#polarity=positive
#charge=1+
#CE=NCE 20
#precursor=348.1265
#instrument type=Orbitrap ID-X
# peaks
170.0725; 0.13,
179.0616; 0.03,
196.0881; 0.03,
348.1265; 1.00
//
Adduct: [M+H]+
Formula: C16H15F2N5O2
Fragments: 196.0881 C9H11FN3O+, 179.0616 C9H8FN2O+, 170.0725 C7H9FN3O+
Rdbe: 11
Groups: benzene ring, piperazine, pyrimidine, aryl fluoride
Smiles: Cc1nc(N2CCN(c3nc4ccc(F)cc4o3)CC2)[nH]c(=O)c1F
Name: 5-fluoro-2-[4-(6-fluoro-1,3-benzoxazol-2-yl)piperazin-1-yl]-6-methyl-3,4-dihydropyrimidin-4-one
